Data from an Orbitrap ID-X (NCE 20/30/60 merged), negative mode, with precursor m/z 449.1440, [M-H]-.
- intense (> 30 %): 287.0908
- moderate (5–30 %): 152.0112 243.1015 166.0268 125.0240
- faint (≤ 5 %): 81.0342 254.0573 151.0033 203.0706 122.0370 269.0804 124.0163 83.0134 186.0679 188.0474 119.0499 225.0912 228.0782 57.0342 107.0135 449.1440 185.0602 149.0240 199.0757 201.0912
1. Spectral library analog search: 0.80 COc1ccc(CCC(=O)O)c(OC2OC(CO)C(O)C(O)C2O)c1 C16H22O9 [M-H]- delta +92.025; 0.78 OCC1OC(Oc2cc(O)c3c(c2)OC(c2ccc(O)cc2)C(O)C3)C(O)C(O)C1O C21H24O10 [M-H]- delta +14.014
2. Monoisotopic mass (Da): 450.1526
3. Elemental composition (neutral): C22H26O10
4. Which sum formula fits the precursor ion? C22H25O10-
5. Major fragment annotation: 287.0908 C16H15O5-; 243.1015 C15H15O3-; 166.0268 C8H6O4-
6. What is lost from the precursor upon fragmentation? C6H10O5 (an anhydrohexose) to 287.0908
7. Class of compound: Phenylpropanoids and polyketides > Flavonoids > Flavonoid glycosides
8. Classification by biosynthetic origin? Shikimates and Phenylpropanoids; Flavonoids
9. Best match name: Asebotin
10. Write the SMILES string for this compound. COc1cc(O)c(C(=O)CCc2ccc(O)cc2)c(OC2OC(CO)C(O)C(O)C2O)c1
11. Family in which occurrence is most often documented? Ericaceae
